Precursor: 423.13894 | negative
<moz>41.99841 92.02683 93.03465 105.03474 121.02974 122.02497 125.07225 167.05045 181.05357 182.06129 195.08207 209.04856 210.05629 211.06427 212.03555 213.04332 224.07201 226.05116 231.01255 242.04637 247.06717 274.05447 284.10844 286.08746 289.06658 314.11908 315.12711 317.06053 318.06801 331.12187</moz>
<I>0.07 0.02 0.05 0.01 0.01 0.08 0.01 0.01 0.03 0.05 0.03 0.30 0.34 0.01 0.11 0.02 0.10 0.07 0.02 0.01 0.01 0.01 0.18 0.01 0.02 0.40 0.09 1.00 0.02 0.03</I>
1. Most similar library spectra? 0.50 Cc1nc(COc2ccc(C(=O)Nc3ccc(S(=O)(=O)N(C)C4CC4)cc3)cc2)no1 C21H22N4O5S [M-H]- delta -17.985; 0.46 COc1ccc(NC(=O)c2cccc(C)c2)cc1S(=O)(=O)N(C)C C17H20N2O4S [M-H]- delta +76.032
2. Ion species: [M-H]-
3. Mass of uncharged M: 424.1457
4. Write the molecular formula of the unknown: C23H24N2O4S
5. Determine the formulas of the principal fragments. 315.12711 C21H17NO2-; 314.11908 C21H16NO2-; 224.07201 C14H10NO2-; 210.05629 C13H8NO2-; 209.04856 C13H7NO2-
6. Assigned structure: CN(C)S(=O)(=O)c1ccc(NC(=O)c2ccc(OCCc3ccccc3)cc2)cc1
7. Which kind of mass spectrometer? Orbitrap ID-X
8. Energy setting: 60% (normalized)
